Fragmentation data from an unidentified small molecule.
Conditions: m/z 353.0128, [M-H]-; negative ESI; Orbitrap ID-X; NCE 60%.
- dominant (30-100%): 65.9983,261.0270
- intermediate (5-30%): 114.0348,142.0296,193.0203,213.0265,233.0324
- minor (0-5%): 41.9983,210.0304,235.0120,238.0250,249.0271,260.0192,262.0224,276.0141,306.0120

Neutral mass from [M-H]-: 353.0128 + 1.0073 = 354.0201 Da.
At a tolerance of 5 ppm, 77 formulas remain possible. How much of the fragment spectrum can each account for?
C10H12ClFN4O5S -0.1 ppm, 97%
C9H18ClF2N2O2PS2 -0.9 ppm, 99%
C11H16ClN2O5PS -1.5 ppm, 99%
C13H5F3N4O5 -3.2 ppm, 100%
Coverage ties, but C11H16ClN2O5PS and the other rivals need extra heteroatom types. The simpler C13H5F3N4O5 is right (-3.2 ppm; RDBE 12).
Annotated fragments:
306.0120 C13H3F3N3O3-, loss of HNO2
262.0224 C12H3F3N3O-, loss of CHNO4
261.0270 C13H4F3N2O-, loss of N2O4
238.0250 C12H4N3O3-, loss of CF3NO2
233.0324 C12H4F3N2-, loss of CN2O5
210.0304 C11H4N3O2-, loss of C2F3NO3
41.9983 CNO-, loss of C12H4F3N3O4; cyanate
For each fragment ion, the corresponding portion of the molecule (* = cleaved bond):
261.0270 *c1cccc(-c2[nH]c(=O)c(C#N)c(C(F)(F)F)c2*)c1
We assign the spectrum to SynuClean-D, formula C13H5F3N4O5, SMILES [nH]1c(-c2cccc([N+](=O)[O-])c2)c([N+](=O)[O-])c(C(F)(F)F)c(C#N)c1=O.
